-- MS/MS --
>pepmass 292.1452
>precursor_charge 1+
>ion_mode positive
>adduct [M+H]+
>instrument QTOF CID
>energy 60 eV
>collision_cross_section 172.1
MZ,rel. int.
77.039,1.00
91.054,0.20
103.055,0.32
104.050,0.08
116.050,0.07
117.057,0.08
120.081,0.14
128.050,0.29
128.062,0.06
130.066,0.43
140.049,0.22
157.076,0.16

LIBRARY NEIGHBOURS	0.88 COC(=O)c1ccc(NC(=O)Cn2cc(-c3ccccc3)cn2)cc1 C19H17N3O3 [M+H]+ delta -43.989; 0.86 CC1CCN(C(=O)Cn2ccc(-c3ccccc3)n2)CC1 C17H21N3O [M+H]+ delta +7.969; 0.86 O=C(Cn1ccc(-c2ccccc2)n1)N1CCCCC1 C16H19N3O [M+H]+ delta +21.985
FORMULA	C18H17N3O
FRAGMENTS	140.049 C10H6N+; 130.066 C9H8N+; 128.050 C9H6N+; 91.054 C7H7+; 77.039 C6H5+
DIAGNOSTIC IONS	77.039 = phenyl
RDBE	12
SMILES	Cc1ccccc1NC(=O)Cn1cc(-c2ccccc2)cn1
NAME	N-(2-methylphenyl)-2-(4-phenyl-1H-pyrazol-1-yl)acetamide
